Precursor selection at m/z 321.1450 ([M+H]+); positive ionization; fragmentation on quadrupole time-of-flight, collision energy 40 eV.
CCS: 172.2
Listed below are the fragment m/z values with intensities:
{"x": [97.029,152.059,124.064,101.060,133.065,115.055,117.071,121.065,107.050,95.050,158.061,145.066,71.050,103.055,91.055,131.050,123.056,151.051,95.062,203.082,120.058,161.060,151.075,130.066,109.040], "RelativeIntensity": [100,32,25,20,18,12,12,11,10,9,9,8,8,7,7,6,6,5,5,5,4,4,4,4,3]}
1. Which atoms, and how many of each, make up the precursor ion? C16H21N2O5+
2. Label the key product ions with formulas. 152.059 C7H8N2O2+; 133.065 C9H9O+; 124.064 C6H8N2O+; 121.065 C8H9O+; 117.071 C9H9+; 115.055 C9H7+; 107.050 C7H7O+; 101.060 C5H9O2+
3. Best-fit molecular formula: C16H20N2O5
4. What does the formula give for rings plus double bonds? 8
5. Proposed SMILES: COC1(c2nnc(COc3ccc(CCO)cc3)o2)CCOC1
